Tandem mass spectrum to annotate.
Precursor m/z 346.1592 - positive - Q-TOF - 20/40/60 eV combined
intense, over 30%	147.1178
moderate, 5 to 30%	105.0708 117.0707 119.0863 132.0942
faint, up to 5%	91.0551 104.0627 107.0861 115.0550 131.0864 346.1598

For [M+H]+ the neutral molecule weighs 346.1592 - 1.0073 = 345.1519.
Within 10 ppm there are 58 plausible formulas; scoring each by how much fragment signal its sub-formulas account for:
C11H23N9S2 +0.4 ppm, 100%
C26H19N +0.5 ppm, 100%
C18H20F5N +1.0 ppm, 100%
C18H23N3O2S +2.4 ppm, 100%
No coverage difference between C18H23N3O2S and C26H19N was observed; formula = C18H23N3O2S (+2.4 ppm, RDBE 9).
Fragments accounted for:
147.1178 C11H15+, loss of C7H9N3O2S
132.0942 C10H12+, loss of C8H12N3O2S
119.0863 C9H11+, loss of C9H13N3O2S
117.0707 C9H9+, loss of C9H15N3O2S
91.0551 C7H7+, loss of C11H17N3O2S; benzyl/tropylium
Q: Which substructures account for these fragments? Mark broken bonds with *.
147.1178 *Cc1ccc(C(C)(C)C)cc1
132.0942 *c1ccc(C(C)(C)C)cc1
91.0551 *Cc1ccc(*)cc1
The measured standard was 1-[(5-{[(4-tert-butylphenyl)methyl]sulfanyl}-1,3,4-oxadiazol-2-yl)methyl]pyrrolidin-2-one (C18H23N3O2S), SMILES CC(C)(C)c1ccc(CSc2nnc(CN3CCCC3=O)o2)cc1.
